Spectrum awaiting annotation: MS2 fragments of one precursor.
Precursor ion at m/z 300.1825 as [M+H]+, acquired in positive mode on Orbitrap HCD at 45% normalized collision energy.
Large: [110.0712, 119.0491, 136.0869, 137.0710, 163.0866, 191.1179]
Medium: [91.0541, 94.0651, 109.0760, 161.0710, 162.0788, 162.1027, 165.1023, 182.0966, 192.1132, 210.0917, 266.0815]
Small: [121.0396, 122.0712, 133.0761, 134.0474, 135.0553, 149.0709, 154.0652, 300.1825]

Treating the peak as [M+H]+ leaves a neutral of 300.1825 - 1.0073 = 299.1752 Da.
Q: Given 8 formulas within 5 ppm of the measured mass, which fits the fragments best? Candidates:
C13H22FN5O2 -1.8 ppm, 90%
C16H21N5O +2.0 ppm, 95%
C14H26N3O2P -3.5 ppm, 89%
C15H26ClN3O -4.1 ppm, 47%
Looks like C16H21N5O is the answer: fragments fit, +2.0 ppm, RDBE 9.
Top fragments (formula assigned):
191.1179 C11H15N2O+, loss of C5H7N3
165.1023 C9H13N2O+, loss of C7H9N3
163.0866 C9H11N2O+, loss of C7H11N3
162.0788 C9H10N2O+, loss of C7H12N3
137.0710 C7H9N2O+, loss of C9H13N3
136.0869 C7H10N3+, loss of C9H12N2O
110.0712 C5H8N3+, loss of C11H14N2O
Possible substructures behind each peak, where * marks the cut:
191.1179 *CCN(CC*)c1ncccc1OCC
137.0710 *N(*)c1ncccc1OCC
110.0712 *N(*)c1cc(C)ncn1
So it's CCOc1cccnc1N1CCN(c2cc(C)ncn2)CC1, which fits C16H21N5O.
